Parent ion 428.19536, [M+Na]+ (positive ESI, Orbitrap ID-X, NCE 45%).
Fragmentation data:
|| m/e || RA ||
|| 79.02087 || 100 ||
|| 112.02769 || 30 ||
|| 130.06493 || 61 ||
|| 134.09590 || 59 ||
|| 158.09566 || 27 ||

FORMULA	C21H28FN3O4
SMILES	CC1CC(C)CC2(C1)NC(=O)N(CC(=O)NC(C)C(O)c1ccc(F)cc1)C2=O
